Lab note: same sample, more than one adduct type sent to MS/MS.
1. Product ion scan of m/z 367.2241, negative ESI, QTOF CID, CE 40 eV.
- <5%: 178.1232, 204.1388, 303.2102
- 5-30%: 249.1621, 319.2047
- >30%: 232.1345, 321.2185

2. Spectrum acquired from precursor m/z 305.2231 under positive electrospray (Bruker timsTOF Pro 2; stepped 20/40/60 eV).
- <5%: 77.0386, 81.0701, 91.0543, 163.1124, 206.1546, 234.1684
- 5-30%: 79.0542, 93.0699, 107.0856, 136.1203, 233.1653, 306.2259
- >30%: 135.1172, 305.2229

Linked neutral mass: 322.2259 from 367.2241 as [M+HCOO]-, 322.2264 from 305.2231 as [M+H-H2O]+
{"formula": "C18H30N2O3", "fragments": "from the [M+H-H2O]+ precursor, 233.1653 C14H21N2O+; 135.1172 C10H15+; 107.0856 C8H11+; 93.0699 C7H9+; 79.0542 C6H7+", "smiles": "CC(NC(=O)C12CC3CC(CC(C3)C1)C2)C(=O)NC(C)(C)CO"}
